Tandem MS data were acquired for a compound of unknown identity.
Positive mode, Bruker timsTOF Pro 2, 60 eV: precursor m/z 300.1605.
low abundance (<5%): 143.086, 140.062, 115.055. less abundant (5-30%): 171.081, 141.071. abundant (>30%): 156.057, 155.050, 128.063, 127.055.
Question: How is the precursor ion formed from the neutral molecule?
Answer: [M+H]+
Question: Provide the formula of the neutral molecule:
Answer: C18H21NO3
Question: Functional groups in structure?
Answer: ester, methoxy, secondary amine, benzene ring
Question: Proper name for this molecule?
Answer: methyl 2-(naphthalen-2-yl)-2-[(oxan-3-yl)amino]acetate
Question: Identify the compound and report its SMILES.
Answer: COC(=O)C(NC1CCCOC1)c1ccc2ccccc2c1
